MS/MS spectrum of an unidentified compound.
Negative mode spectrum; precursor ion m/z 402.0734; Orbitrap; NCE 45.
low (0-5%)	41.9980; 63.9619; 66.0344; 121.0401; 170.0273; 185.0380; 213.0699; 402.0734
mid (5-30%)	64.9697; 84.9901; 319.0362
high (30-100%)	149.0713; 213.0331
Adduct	[M-H]-
Neutral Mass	403.0814
Diagnostic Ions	41.9980 = cyanate
Formula	C16H16F3N3O4S
Rdbe	9
Name	1-OXO-N-{[4-(TRIFLUOROMETHOXY)PHENYL]METHYL}-1H,2H,3H,4H,5H-PYRROLO[1,2-A][1,4]DIAZEPINE-8-SULFONAMIDE
Smiles	O=C1NCCCn2cc(S(=O)(=O)NCc3ccc(OC(F)(F)F)cc3)cc21
